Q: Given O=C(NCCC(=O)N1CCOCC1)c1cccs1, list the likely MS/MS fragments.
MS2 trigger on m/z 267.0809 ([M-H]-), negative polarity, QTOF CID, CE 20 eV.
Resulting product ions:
267.0819 19
198.0240 4
183.1155 7
126.0907 6
126.0013 100
93.0341 4
82.9942 11
